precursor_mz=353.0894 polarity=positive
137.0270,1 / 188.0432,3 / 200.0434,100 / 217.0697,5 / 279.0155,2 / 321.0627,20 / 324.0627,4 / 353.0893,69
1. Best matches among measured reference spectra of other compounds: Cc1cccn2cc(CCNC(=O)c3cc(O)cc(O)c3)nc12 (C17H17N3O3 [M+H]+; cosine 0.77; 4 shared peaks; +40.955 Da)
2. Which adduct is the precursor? [M+H]+
3. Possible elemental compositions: C12H15F3N4O3S (+1.2 ppm), C10H9FN10O4 (+8.2 ppm), C14H18F2O6S (+8.3 ppm); 125 CHNOPSFCl formulas within 10 ppm
4. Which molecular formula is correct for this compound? C12H15F3N4O3S
5. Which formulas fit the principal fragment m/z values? 321.0627 C11H12F3N4O2S+; 217.0697 C8H8F3N4+; 200.0434 C8H5F3N3+
6. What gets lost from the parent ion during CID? CH4O (methanol) to 321.0627
7. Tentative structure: FC(F)(F)c1ccc2nnc(CNS(=O)(=O)CC(C)OC)n2c1
8. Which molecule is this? 2-methoxy-N-{[6-(trifluoromethyl)-[1,2,4]triazolo[4,3-a]pyridin-3-yl]methyl}propane-1-sulfonamide
9. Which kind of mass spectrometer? Bruker timsTOF Pro 2
10. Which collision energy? 20 eV
11. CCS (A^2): 173.0
